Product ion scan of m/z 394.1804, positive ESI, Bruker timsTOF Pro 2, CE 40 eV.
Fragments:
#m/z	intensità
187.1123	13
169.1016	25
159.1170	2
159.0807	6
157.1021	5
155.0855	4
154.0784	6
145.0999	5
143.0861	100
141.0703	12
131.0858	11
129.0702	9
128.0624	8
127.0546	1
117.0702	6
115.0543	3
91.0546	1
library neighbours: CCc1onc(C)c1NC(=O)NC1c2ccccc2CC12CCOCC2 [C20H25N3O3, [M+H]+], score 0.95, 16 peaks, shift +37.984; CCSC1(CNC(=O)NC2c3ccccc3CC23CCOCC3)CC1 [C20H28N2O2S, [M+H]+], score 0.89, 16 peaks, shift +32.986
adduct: [M+H]+
formula: C19H27N3O4S
fragments: 187.1123 C13H15O+; 169.1016 C13H13+; 143.0861 C11H11+; 141.0703 C11H9+; 131.0858 C10H11+
smiles: NS(=O)(=O)N1CCC(C(=O)NC2c3ccccc3CC23CCOCC3)CC1
